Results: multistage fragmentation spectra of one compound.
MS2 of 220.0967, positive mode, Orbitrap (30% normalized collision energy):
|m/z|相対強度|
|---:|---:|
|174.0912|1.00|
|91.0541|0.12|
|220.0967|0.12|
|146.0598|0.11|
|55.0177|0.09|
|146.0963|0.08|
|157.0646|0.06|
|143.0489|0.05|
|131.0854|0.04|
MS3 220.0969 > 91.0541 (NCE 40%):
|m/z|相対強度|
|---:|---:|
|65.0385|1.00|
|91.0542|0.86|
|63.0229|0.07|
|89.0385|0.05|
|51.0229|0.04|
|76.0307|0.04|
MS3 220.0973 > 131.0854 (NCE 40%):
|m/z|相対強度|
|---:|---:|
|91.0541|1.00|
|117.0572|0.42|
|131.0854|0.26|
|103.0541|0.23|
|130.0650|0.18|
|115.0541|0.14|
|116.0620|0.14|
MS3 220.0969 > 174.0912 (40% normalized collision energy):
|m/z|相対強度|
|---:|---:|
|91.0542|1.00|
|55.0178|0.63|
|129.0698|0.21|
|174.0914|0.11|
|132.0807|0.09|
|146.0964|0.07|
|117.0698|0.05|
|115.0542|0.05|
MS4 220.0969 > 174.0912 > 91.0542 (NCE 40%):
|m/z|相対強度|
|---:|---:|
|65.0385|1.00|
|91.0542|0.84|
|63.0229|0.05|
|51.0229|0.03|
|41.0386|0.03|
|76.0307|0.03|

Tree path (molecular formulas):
C12H14NO3+ -(C5H7NO3)-> C7H7+
C12H14NO3+ -(C2H3NO3)-> C10H11+
C12H14NO3+ -(CH2O2)-> C11H12NO+ -(C4H5NO)-> C7H7+
1. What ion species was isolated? [M+H]+
2. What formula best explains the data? C12H13NO3
3. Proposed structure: O=C1CCC(C(=O)O)(c2ccccc2)CN1
